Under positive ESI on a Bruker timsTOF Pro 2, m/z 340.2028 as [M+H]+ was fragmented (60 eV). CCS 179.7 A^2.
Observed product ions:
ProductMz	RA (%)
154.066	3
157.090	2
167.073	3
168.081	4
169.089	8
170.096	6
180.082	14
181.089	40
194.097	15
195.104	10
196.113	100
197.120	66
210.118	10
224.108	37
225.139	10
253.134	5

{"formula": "C20H25N3O2", "groups": "amide, benzene ring, pyridine", "smiles": "Cc1ccc2nc3c(c(C(=O)N(CC(N)=O)C(C)C)c2c1)CCCC3"}
